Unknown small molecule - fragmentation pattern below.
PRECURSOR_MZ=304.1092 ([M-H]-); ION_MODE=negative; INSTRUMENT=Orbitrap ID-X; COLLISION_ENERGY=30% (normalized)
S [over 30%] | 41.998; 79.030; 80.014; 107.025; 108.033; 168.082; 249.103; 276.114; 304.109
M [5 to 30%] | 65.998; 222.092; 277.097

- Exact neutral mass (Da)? 305.1164
- Neutral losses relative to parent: CHN (hydrogen cyanide) to 277.097; CO (carbon monoxide) to 276.114
- Molecular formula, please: C18H15N3O2
- Annotated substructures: amide; benzene ring; pyridine; furan
- Structure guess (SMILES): O=C(NN=Cc1ccoc1)c1cc(C2CC2)nc2ccccc12
